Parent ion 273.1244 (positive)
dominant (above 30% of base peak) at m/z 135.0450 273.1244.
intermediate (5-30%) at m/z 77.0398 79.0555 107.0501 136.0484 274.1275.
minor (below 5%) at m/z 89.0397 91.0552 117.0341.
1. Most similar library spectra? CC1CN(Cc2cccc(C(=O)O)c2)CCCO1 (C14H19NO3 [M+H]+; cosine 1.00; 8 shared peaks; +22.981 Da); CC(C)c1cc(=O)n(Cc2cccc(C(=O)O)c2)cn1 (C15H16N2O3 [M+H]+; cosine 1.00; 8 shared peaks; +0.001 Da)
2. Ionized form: [M+H]+
3. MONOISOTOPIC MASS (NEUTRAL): 272.1161
4. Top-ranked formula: C15H16N2O3
5. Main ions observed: 135.0450 C8H7O2+; 107.0501 C7H7O+; 77.0398 C6H5+
6. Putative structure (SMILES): C(c1cccc(C(=O)O)c1)n1cnc(CC)c(C)c1=O
7. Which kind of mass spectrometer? Bruker timsTOF Pro 2
8. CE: stepped 20/40/60 eV
9. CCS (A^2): 167.5
